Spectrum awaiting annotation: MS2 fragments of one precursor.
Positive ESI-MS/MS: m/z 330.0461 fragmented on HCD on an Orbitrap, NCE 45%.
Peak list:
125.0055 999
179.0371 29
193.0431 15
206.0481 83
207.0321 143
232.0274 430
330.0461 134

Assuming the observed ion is [M+H]+, M is 330.0461 - 1.0073 = 329.0388 Da.
Formula: C16H12ClN3OS, -0.4 ppm, RDBE 12 (one of 41 candidates at 5 ppm).
Working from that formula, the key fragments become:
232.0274 C11H7ClN3O+, loss of C5H6S
206.0481 C10H9ClN3+, loss of C6H4OS
125.0055 C6H5OS+, loss of C10H8ClN3
Fragment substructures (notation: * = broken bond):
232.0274 *C(=O)Nc1cnc(-c2cccc(Cl)c2)nc1
206.0481 *Nc1cnc(-c2cccc(Cl)c2)nc1
125.0055 *C(=O)c1ccc(C)s1
Taken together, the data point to N-[2-(3-chlorophenyl)pyrimidin-5-yl]-5-methylthiophene-2-carboxamide (C16H12ClN3OS; Cc1ccc(C(=O)Nc2cnc(-c3cccc(Cl)c3)nc2)s1).
